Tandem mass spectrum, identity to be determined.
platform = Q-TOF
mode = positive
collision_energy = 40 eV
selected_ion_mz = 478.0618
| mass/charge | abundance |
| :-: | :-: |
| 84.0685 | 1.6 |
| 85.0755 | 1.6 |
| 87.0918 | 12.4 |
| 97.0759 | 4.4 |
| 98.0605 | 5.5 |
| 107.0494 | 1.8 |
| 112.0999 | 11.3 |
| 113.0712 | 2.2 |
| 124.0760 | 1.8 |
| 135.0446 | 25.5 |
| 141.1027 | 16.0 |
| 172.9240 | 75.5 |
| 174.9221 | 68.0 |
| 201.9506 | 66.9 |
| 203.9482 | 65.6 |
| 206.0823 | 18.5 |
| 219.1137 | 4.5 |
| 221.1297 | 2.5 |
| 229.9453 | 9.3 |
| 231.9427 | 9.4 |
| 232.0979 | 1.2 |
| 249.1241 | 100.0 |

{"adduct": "[M+H]+", "neutral_mass": "477.0535", "precursor_ion": "C20H21BrN3O6+", "formula": "C20H20BrN3O6", "name": "5-bromo-N-{2-[4-(2,3-dihydro-1,4-benzodioxine-2-carbonyl)piperazin-1-yl]-2-oxoethyl}furan-2-carboxamide", "smiles": "C1CN(C(=O)CNC(=O)c2ccc(Br)o2)CCN1C(=O)C1COc2ccccc2O1"}
